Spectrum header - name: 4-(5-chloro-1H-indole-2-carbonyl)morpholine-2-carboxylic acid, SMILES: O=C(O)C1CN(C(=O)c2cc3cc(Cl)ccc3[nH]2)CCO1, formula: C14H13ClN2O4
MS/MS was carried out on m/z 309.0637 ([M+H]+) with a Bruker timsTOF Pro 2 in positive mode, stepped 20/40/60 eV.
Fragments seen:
178.0059 100 C9H5ClNO+
123.0002 38
150.0113 26 C8H5ClN+
86.0605 7 C4H8NO+
309.0630 6 C14H14ClN2O4+
130.0505 6 C5H8NO3+
132.0660 3 C5H10NO3+
158.0447 2 C6H8NO4+
Ion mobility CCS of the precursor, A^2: 167.2
